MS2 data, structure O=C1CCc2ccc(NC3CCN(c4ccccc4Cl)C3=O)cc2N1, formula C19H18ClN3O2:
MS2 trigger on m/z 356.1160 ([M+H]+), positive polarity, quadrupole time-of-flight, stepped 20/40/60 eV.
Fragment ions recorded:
Abundant (above 30% of base peak): [140.027 [C7H7ClN+] 162.079 189.103 [C11H13N2O+]]
Less abundant (5-30%): [77.039 [C6H5+] 106.066 [C7H8N+] 133.076 [C8H9N2+] 134.084 [C8H10N2+] 143.061 [C9H7N2+] 161.071 [C9H9N2O+] 356.117 [C19H19ClN3O2+]]
Low abundance (below 5%): [138.011 [C7H5ClN+] 229.098 [C13H13N2O2+]]
Ion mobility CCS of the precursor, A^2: 187.9
